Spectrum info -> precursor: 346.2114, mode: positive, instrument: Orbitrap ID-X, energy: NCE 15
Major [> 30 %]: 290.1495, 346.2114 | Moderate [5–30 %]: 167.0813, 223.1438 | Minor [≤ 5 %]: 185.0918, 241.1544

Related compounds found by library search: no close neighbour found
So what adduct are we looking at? [M+H]+
Formula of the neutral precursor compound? C19H27N3O3
What's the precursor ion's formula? C19H28N3O3+
Which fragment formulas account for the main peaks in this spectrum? 290.1495 C15H20N3O3+; 223.1438 C12H19N2O2+; 167.0813 C8H11N2O2+
How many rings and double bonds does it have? 8
What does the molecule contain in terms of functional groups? amide, methoxy, benzene ring, pyrazole
In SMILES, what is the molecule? COc1cccc(NC(=O)c2cn(CC(C)C)nc2OCC(C)C)c1
